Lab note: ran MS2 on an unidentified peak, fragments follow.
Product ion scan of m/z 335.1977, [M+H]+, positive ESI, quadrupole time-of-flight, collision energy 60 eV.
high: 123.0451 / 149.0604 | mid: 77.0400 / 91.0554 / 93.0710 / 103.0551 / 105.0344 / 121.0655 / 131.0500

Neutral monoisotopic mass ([M+H]+): 335.1977 - 1.0073 = 334.1904 Da
Candidate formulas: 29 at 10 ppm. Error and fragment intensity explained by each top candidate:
C18H26N2O4 +3.5 ppm, 100%
C18H27ClN4 -6.0 ppm, 79%
C12H27N6O3P +6.6 ppm, 87%
C23H26O2 -8.5 ppm, 100%
C14H28FN4O2P -8.9 ppm, 87%
On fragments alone C18H26N2O4 and C23H26O2 are a draw. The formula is C18H26N2O4 (+3.5 ppm, RDBE 7).
MS2 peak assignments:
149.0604 C9H9O2+, loss of C9H18N2O2
131.0500 C9H7O+, loss of C9H20N2O3
123.0451 C7H7O2+, loss of C11H20N2O2
121.0655 C8H9O+, loss of C10H18N2O3
105.0344 C7H5O+, loss of C11H22N2O3
103.0551 C8H7+, loss of C10H20N2O4
93.0710 C7H9+, loss of C11H18N2O4
91.0554 C7H7+, loss of C11H20N2O4; benzyl/tropylium
77.0400 C6H5+, loss of C12H22N2O4; phenyl
Substructure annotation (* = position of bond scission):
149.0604 *Cc1ccc2c(c1)OCCO2
Best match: CN(C)C(=O)CC1(O)CCCN(Cc2ccc3c(c2)OCCO3)C1 [C18H26N2O4]
